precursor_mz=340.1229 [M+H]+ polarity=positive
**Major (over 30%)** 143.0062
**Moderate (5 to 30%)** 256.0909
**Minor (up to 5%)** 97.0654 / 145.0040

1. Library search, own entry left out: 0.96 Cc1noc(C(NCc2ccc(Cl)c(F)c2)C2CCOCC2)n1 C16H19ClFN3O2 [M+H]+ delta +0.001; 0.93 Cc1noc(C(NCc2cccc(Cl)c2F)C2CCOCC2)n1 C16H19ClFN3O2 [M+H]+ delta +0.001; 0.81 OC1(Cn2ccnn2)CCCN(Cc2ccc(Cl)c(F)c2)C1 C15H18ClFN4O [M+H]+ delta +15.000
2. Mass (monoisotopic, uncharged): 339.1150
3. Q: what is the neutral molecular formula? C16H19ClFN3O2
4. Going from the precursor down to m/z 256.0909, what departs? C3H4N2O
5. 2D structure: N(Cc1ccc(F)c(Cl)c1)C(c1nc(C)no1)C1CCOCC1
6. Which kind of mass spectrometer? Bruker timsTOF Pro 2
7. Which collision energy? 40 eV
8. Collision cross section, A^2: 174.8
